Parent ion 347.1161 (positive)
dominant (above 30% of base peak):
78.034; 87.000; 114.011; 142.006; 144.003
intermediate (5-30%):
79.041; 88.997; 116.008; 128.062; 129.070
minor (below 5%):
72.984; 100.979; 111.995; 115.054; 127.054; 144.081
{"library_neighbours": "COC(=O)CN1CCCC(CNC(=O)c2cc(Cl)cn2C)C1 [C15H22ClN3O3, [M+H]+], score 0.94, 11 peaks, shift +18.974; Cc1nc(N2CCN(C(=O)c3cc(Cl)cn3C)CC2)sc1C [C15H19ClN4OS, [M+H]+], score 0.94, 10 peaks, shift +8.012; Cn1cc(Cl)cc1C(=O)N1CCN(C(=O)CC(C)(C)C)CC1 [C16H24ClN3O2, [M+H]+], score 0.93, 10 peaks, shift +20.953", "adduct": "[M+H]+", "candidate_formulas": "C18H19ClN2O3 (+1.2 ppm), C8H20ClFN8O2S (-4.1 ppm), C12H21ClF2N2O5 (-5.4 ppm), C19H14N4O3 (+6.5 ppm); 90 CHNOPSFCl formulas within 10 ppm", "formula": "C18H19ClN2O3", "fragments": "142.006 C6H5ClNO+; 129.070 C10H9+; 128.062 C10H8+; 114.011 C5H5ClN+; 78.034 C5H4N+", "smiles": "COC(=O)C1CN(C(=O)c2cc(Cl)cn2C)CC1c1ccccc1", "name": "rac-methyl (3R,4R)-1-(4-chloro-1-methyl-1H-pyrrole-2-carbonyl)-4-phenylpyrrolidine-3-carboxylate", "instrument": "Bruker timsTOF Pro 2", "collision_energy": "60 eV", "ccs": "176.4"}
